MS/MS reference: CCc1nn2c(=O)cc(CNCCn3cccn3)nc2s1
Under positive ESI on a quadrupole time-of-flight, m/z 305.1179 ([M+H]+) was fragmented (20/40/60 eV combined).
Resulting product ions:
mz,intensity
83.990,15
95.060,4
111.985,6
113.016,3
123.056,14
124.063,9
138.996,6
155.028,3
166.044,37
167.028,4
176.083,4
182.038,5
193.055,3
194.039,16
209.086,3
237.081,100
239.077,7
305.118,33
Ion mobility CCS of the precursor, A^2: 176.1
